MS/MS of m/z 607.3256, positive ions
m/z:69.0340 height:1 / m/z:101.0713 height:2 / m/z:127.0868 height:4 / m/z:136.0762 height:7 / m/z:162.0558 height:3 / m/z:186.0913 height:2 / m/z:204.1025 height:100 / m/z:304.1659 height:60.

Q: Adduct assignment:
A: [2M+H]+
Q: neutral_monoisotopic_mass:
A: 303.1583
Q: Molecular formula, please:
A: C16H21N3O3
Q: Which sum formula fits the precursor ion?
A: C32H43N6O6+
Q: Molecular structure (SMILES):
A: C1CC1NC(=O)NC(C)c1ccc2c(c1)OC(CC)C(=O)N2
Q: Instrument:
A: Bruker timsTOF Pro 2
Q: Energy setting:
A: stepped 20/40/60 eV
Q: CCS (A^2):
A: 244.5
